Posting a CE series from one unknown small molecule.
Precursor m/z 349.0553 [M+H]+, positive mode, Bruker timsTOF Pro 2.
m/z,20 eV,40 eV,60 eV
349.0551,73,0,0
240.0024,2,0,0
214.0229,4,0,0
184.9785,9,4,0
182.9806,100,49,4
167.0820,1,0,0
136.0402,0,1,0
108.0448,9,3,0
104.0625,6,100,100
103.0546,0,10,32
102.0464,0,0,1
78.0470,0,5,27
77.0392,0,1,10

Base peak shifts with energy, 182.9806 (C8H8Br+) first, then 104.0625 (C8H8+) at the top of the ramp.
Give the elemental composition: C16H17BrN2O2
Proposed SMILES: CN(CCc1ccc(Br)cc1)C(=O)c1cc(C2CC2)no1
